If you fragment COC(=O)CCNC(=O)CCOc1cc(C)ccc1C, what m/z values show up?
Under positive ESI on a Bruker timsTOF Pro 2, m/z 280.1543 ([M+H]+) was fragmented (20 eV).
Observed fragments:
m/z 87.0449|7 104.0713|27 126.0558|4 135.0811|28 158.0821|13 177.0917|100 206.1184|36 248.1293|72 280.1563|6.
Ion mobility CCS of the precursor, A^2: 170.0
